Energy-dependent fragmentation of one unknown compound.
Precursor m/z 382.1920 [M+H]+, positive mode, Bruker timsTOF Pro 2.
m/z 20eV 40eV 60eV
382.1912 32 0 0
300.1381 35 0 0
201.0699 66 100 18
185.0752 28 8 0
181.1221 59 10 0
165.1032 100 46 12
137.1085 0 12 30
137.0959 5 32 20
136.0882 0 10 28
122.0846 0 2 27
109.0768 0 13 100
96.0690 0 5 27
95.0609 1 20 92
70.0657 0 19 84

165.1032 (C9H13N2O+) is most intense at low collision energy but is overtaken by 109.0768 (C6H9N2+) at high collision energy.
1. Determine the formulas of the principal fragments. 300.1381 C13H22N3O3S+; 185.0752 C8H13N2OS+; 165.1032 C9H13N2O+; 137.1085 C8H13N2+; 136.0882 C7H10N3+; 122.0846 C7H10N2+; 109.0768 C6H9N2+; 96.0690 C5H8N2+
2. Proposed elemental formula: C17H27N5O3S
3. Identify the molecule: 3,5-diethyl-1-methyl-N-[(2R,3S)-2-(1-methyl-1H-pyrazol-4-yl)oxan-3-yl]-1H-pyrazole-4-sulfonamide
4. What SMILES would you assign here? CCc1nn(C)c(CC)c1S(=O)(=O)NC1CCCOC1c1cnn(C)c1
